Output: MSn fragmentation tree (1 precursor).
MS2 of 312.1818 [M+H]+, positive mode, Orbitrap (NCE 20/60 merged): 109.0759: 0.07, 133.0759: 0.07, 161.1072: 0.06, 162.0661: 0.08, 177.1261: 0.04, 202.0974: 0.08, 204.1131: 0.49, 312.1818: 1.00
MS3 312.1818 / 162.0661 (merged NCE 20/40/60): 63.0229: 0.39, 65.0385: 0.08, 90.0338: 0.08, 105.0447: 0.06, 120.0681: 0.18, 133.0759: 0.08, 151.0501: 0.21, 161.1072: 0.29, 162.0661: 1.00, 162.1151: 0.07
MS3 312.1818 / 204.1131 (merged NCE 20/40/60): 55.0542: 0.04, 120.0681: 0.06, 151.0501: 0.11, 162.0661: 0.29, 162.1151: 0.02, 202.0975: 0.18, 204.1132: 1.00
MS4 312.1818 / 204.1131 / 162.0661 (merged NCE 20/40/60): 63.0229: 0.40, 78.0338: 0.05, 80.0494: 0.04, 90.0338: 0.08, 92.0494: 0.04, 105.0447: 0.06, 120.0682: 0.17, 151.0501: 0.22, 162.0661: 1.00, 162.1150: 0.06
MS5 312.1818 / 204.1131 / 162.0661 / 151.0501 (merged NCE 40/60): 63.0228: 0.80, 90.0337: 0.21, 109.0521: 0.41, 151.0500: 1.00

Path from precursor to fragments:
C17H22N5O+, minus C9H14N2 gives C8H8N3O+
C17H22N5O+, minus C6H8N2 gives C11H14N3O+, minus C3H6 gives C8H8N3O+
FORMULA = C17H21N5O
SMILES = CCc1cc(C(=O)NCc2ccnc(N3CCCC3)c2)ncn1
